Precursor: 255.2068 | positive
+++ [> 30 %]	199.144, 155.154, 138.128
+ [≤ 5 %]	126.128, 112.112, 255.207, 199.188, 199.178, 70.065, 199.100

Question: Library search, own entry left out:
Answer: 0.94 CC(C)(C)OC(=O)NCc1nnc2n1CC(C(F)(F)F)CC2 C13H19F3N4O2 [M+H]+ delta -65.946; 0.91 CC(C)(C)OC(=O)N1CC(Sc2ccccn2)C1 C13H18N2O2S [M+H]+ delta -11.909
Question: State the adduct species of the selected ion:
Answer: [M+H]+
Question: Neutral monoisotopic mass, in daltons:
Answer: 254.1994
Question: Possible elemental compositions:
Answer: C14H26N2O2 (+0.4 ppm)
Question: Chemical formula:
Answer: C14H26N2O2
Question: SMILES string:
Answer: C(=O)(OC(C)(C)C)N1CCC2(CCNCC2)CC1
Question: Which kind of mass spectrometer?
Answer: Orbitrap ID-X
Question: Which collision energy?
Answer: NCE 45
